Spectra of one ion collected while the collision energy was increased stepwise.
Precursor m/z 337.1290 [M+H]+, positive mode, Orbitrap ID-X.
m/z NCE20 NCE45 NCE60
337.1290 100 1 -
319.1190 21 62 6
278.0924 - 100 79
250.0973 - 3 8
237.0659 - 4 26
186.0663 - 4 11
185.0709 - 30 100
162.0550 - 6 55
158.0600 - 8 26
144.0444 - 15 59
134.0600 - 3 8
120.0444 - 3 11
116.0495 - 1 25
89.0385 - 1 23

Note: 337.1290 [C18H17N4O3+] is the top peak at low CE, replaced by 185.0709 [C11H9N2O+] once the energy is high.
fragments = 319.1190 C18H15N4O2+, 186.0663 C10H8N3O+, 185.0709 C11H9N2O+, 120.0444 C7H6NO+, 89.0385 C7H5+
formula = C18H16N4O3
smiles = c1(Nc2nc(C)cc(Nc3ccccc3C(=O)O)n2)cccc(O)c1
